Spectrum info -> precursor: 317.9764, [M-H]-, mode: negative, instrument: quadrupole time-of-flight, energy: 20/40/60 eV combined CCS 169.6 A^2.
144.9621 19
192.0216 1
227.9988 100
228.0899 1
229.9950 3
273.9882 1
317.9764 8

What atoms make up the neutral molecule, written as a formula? C12H11Cl2NO3S
Q: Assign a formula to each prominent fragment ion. 227.9988 C10H8Cl2NO-, 144.9621 C6H3Cl2-
Elucidated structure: O=C(NC1(C(=O)O)CCSC1)c1cccc(Cl)c1Cl
